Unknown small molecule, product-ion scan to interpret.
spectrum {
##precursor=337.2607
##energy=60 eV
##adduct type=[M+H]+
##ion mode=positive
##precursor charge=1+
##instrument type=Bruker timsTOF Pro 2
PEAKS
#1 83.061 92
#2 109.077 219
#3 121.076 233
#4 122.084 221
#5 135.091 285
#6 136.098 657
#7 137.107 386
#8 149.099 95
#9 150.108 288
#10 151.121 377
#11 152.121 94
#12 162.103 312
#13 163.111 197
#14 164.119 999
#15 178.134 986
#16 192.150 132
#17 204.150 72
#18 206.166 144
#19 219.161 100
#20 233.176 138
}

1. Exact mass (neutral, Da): 336.2525
2. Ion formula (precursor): C18H33N4O2+
3. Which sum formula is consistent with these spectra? C18H32N4O2
4. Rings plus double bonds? 5
5. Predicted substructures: alcohol; tertiary amine; aniline nitrogen; piperazine; pyrimidine
6. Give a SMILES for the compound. C(C(O)COC(C)C)N1CCN(c2cc(C)nc(C(C)C)n2)CC1
